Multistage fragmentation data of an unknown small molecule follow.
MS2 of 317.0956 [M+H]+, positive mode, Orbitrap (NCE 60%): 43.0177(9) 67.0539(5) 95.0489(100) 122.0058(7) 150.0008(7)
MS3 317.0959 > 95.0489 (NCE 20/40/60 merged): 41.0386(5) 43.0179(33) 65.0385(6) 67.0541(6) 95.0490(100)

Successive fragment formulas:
C16H17N2O3S+ -(C10H10N2O2S)-> C6H7O+
{"formula": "C16H16N2O3S", "smiles": "Cc1ccc(CN(C)C(=O)c2c(-c3cccs3)noc2C)o1"}
